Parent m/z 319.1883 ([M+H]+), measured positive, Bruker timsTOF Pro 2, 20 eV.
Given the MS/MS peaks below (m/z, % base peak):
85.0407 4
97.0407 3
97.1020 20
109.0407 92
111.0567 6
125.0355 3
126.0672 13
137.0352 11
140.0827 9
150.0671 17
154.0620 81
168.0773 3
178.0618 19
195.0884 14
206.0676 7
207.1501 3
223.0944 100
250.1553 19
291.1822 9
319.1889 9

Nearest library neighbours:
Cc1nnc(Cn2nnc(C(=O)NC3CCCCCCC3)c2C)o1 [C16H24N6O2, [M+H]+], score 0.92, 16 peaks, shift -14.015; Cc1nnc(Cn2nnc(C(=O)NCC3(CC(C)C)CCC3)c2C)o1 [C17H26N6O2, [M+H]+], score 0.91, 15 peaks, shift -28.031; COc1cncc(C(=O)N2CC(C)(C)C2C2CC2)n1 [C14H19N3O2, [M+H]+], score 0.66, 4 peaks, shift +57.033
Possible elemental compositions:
C15H22N6O2 (+1.9 ppm), C12H26ClF3N4 (+3.8 ppm), C14H27ClN4O2 (-3.9 ppm); 24 CHNOPSFCl formulas within 10 ppm
So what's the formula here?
C15H22N6O2
Exercise: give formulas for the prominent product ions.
223.0944 C8H11N6O2+; 206.0676 C8H8N5O2+; 150.0671 C7H8N3O+; 126.0672 C5H8N3O+; 109.0407 C5H5N2O+; 97.1020 C7H13+; 97.0407 C4H5N2O+; 85.0407 C3H5N2O+
Compound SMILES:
Cc1nnc(Cn2nnc(C(=O)NC(C)C3CCCC3)c2C)o1
What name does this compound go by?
N-[(1S)-1-cyclopentylethyl]-5-methyl-1-[(5-methyl-1,3,4-oxadiazol-2-yl)methyl]-1H-1,2,3-triazole-4-carboxamide
